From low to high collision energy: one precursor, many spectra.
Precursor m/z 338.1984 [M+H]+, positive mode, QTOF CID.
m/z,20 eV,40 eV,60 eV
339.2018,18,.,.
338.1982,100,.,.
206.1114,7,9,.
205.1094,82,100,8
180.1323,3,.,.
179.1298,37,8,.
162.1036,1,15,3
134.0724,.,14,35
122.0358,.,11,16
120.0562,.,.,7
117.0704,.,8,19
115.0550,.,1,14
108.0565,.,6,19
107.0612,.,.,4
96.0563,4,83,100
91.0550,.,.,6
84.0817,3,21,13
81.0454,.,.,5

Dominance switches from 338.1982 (C19H24N5O+) to 96.0563 (C4H6N3+) across the collision energy range.
Q: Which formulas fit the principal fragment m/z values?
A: 205.1094 C10H13N4O+; 179.1298 C9H15N4+; 162.1036 C9H12N3+; 134.0724 C7H8N3+; 117.0704 C9H9+; 115.0550 C9H7+; 108.0565 C5H6N3+; 96.0563 C4H6N3+
Q: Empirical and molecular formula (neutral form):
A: C19H23N5O
Q: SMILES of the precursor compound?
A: O=C(NC1Cc2ccccc2C1)N1CCC(Nc2cccnn2)CC1
